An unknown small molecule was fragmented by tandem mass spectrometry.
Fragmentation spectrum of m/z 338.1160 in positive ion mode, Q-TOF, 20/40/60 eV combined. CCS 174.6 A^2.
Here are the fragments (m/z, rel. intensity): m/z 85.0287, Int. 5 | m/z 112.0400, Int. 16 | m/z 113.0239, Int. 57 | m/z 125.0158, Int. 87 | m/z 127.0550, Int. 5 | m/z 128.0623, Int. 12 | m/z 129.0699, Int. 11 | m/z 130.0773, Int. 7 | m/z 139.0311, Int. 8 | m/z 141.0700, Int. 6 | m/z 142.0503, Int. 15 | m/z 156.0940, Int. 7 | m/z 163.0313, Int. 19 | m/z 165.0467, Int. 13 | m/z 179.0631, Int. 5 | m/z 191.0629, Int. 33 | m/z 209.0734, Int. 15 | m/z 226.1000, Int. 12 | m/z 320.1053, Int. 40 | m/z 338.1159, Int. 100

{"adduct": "[M+H]+", "neutral_mass": "337.1081", "precursor_ion": "C17H21ClNO4+", "fragments": "320.1053 C17H19ClNO3+; 209.0734 C12H14ClO+; 191.0629 C12H12Cl+; 163.0313 C10H8Cl+; 142.0503 C6H8NO3+; 125.0158 C7H6Cl+; 113.0239 C5H5O3+; 112.0400 C5H6NO2+", "neutral_losses": "H2O (water) to 320.1053", "diagnostic_ions": "125.0158 = chlorobenzyl", "formula": "C17H20ClNO4", "rdbe": "8", "groups": "carboxylic acid, amide, benzene ring, aryl chloride", "smiles": "O=C(O)C1CC1C(=O)NCC1(c2ccccc2Cl)CCOCC1"}
